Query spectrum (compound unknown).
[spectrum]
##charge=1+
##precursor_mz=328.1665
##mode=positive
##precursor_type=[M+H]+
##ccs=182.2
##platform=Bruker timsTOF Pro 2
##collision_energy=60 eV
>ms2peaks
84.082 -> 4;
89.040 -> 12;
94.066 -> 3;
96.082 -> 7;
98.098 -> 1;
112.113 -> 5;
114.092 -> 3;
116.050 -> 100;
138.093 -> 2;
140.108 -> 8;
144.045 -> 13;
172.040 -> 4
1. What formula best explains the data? C18H21N3O3
2. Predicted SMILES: O=C(NCC1CN2CCCC2CO1)c1cc(O)nc2ccccc12
